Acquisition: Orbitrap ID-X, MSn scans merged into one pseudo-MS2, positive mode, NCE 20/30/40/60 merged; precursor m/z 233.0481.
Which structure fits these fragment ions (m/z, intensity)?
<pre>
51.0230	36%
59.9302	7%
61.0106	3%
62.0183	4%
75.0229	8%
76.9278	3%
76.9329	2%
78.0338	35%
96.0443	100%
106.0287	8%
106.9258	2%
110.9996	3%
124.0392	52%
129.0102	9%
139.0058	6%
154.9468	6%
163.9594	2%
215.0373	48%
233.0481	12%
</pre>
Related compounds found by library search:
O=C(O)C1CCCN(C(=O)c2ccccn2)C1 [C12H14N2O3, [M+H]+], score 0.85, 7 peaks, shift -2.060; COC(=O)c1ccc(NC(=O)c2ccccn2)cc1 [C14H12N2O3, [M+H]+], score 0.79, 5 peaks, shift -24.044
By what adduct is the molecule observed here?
[M+H]+
Anyone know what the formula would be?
C12H9ClN2O
Class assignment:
Benzene and substituted derivatives / Anilides
2D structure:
O=C(Nc1cccc(Cl)c1)c1ccccn1
Name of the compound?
2-picolinic-acid 3-chloroaniline
